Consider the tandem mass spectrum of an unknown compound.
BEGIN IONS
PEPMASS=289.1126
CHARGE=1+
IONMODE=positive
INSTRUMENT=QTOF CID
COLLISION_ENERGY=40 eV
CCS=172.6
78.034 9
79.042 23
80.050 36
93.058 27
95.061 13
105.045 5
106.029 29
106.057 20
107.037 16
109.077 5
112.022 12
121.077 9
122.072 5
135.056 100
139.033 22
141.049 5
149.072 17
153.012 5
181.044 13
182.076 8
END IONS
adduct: [M+H]+
formula: C14H16N4OS
smiles: Cn1cc(C2CSCCN2C(=O)c2ccncc2)cn1
